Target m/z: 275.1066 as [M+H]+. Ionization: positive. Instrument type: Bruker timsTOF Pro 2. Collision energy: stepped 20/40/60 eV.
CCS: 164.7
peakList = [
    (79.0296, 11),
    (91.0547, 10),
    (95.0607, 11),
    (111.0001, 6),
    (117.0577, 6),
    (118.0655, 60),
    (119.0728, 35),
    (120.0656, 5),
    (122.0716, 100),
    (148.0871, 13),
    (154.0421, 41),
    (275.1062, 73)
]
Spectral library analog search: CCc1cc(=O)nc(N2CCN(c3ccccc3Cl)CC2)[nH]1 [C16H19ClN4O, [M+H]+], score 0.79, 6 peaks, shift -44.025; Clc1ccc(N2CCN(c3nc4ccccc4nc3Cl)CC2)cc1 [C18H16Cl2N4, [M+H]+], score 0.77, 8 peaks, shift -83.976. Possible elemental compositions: C11H16ClFN4O (-1.3 ppm), C8H19FN2O5S (-2.0 ppm), C14H15ClN4 (+2.9 ppm), C6H13F3N6O3 (-2.9 ppm); 35 CHNOPSFCl formulas within 10 ppm. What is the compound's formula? C14H15ClN4. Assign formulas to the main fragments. 154.0421 C8H9ClN+, 148.0871 C8H10N3+, 122.0716 C6H8N3+, 119.0728 C8H9N+, 118.0655 C8H8N+. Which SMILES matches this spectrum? Clc1cccc(N2CCN(c3cnccn3)CC2)c1. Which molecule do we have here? 2-[4-(3-chlorophenyl)piperazin-1-yl]pyrazine.
